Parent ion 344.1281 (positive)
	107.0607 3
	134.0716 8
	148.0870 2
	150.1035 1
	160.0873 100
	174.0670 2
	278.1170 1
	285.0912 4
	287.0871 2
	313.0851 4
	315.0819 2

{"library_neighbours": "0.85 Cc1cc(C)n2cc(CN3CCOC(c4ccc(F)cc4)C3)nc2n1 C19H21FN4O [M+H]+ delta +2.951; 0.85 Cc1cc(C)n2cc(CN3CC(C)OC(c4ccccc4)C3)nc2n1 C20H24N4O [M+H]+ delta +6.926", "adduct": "[M+H]+", "candidate_formulas": "C20H19F2NS (+0.6 ppm), C17H18ClN5O (+2.4 ppm), C10H14F5N7O (+8.2 ppm); 67 CHNOPSFCl formulas within 10 ppm", "formula": "C17H18ClN5O", "fragments": "313.0851 C16H14ClN4O+, 160.0873 C9H10N3+, 134.0716 C7H8N3+", "groups": "amide, aniline nitrogen, benzene ring, imidazole, pyrimidine, aryl chloride", "smiles": "CNC(=O)c1cc(Cl)ccc1NCc1cn2c(C)cc(C)nc2n1", "instrument": "Bruker timsTOF Pro 2", "collision_energy": "40 eV", "ccs": "180.6"}
